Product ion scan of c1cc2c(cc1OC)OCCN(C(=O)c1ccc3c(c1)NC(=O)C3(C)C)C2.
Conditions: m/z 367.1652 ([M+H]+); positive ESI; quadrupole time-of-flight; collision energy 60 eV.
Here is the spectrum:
79.055	21	C6H7+
105.070	77	C8H9+
115.055	68	C9H7+
117.058	440	C8H7N+
130.066	43	C9H8N+
131.073	79	C9H9N+
132.081	382	C9H10N+
145.052	457	C9H7NO+
160.076	999	C10H10NO+
172.062	35
173.047	136	C10H7NO2+
187.087	36	C11H11N2O+
188.072	448	C11H10NO2+
215.080	28
216.090	55	C12H12N2O2+
Ion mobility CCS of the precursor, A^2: 192.8
